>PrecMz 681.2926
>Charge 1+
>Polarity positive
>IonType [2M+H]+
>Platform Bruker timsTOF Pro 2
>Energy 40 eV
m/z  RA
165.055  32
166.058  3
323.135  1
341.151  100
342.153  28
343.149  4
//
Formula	C19H20N2O4
Fragments	341.151 C19H21N2O4+; 165.055 C9H9O3+
Smiles	COc1ccc(OC)c(C(=O)Nc2ccc3c(c2)CCC(=O)N3C)c1
Name	2,5-dimethoxy-N-(1-methyl-2-oxo-1,2,3,4-tetrahydroquinolin-6-yl)benzamide
